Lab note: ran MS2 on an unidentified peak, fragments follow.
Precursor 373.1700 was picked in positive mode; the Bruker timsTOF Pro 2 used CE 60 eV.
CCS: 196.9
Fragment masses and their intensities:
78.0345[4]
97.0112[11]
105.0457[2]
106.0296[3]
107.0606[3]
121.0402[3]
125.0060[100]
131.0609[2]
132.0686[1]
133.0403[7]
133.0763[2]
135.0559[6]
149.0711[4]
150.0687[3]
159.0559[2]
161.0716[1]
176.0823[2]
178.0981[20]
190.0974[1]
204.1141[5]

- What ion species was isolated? [M+H]+
- Identify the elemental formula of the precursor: C19H25N4O2S+
- Major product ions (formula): 178.0981 C9H12N3O+; 125.0060 C6H5OS+; 97.0112 C5H5S+
- The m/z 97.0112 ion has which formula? C5H5S+
- Molecular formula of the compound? C19H24N4O2S
- Detected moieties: amide; pyridine; piperidine; thiophene
- Putative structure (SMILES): CCNC(=O)c1ccc(N2CCC(NC(=O)c3ccc(C)s3)CC2)nc1
